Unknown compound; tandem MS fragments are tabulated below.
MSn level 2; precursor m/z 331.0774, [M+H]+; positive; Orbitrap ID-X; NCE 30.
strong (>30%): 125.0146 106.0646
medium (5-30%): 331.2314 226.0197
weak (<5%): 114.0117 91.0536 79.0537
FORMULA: C16H15ClN4S
SMILES: Clc1ccccc1CSc1nncn1NCc1ccccc1
